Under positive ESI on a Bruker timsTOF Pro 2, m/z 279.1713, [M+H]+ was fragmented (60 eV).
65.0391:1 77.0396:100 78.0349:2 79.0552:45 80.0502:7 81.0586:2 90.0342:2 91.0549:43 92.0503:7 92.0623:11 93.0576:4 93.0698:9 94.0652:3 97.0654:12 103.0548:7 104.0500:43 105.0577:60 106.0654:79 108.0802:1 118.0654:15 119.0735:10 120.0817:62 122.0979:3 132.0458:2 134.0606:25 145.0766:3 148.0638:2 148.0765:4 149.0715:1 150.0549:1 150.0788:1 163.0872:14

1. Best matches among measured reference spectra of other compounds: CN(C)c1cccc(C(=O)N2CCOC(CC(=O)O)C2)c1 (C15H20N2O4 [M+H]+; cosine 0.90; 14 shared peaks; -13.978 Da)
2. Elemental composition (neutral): C15H22N2O3
3. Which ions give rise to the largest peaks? 134.0606 C8H8NO+, 120.0817 C8H10N+, 106.0654 C7H8N+, 105.0577 C7H7N+, 104.0500 C7H6N+, 91.0549 C7H7+, 79.0552 C6H7+, 77.0396 C6H5+
4. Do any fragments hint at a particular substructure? 77.0396 = phenyl
5. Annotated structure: CC1OCCC1(O)CNC(=O)c1cccc(N(C)C)c1
